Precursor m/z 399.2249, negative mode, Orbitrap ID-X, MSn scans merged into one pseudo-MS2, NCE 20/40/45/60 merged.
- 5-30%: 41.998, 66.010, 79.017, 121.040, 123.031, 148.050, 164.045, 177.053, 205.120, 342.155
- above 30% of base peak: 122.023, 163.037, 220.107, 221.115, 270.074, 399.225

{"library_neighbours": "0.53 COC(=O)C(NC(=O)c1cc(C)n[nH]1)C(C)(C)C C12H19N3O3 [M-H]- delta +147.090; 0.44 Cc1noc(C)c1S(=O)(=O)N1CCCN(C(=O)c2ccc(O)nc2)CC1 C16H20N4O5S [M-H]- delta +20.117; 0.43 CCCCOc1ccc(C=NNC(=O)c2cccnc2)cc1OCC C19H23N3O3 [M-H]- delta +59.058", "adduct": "[M-H]-", "neutral_mass": "400.2335", "formula": "C19H28N8O2", "rdbe": "10", "smiles": "c12nc(NCCCC)nc(N)c1[nH]c(=O)n2Cc1ccc(OCCN(C)C)nc1"}
